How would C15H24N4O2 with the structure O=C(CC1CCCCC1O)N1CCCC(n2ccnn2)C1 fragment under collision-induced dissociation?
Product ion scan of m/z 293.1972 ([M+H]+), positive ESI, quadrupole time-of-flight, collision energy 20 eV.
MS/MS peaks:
84.0809 45 C5H10N+
123.0808 10 C8H11O+
153.1140 36 C7H13N4+
206.1547 32 C13H20NO+
224.1659 3 C13H22NO2+
275.1879 100 C15H23N4O+
293.1984 10 C15H25N4O2+
Ion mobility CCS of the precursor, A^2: 164.5
